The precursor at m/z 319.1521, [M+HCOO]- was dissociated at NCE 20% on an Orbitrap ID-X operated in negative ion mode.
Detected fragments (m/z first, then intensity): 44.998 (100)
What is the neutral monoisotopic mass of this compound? 274.1542
What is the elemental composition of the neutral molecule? C13H18N6O
Annotated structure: c1c(C(C)(C)NC(N)=O)nnn1CCc1cccnc1
